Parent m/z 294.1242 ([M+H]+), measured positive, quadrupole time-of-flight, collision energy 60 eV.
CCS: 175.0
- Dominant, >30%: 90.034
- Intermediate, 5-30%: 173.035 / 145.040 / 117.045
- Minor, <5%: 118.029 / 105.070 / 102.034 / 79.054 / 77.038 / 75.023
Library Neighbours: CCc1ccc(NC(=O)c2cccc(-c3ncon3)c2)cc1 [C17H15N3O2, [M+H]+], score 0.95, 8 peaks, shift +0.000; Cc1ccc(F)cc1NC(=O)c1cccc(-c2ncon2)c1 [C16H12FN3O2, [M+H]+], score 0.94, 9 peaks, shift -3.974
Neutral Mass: 293.1164
Candidate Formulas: C10H20F4NO2P (+0.5 ppm), C17H15N3O2 (+1.7 ppm), C10H12FN9O (+7.0 ppm), C13H21ClFNO3 (-8.4 ppm); 27 CHNOPSFCl formulas within 10 ppm
Formula: C17H15N3O2
Fragments: 173.035 C9H5N2O2+, 117.045 C7H5N2+, 90.034 C6H4N+
Smiles: o1cnc(-c2cccc(C(=O)Nc3cc(C)cc(C)c3)c2)n1
Name: N-(3,5-dimethylphenyl)-3-(1,2,4-oxadiazol-3-yl)benzamide
